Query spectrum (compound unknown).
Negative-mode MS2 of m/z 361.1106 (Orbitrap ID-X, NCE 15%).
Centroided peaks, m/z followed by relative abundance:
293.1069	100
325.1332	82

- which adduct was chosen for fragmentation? [M+Cl]-
- Formula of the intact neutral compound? C14H22N4O3S
- Assigned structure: c1(C(=O)N2CCC(S(=O)(=O)N3CCCCC3)CC2)cn[nH]c1
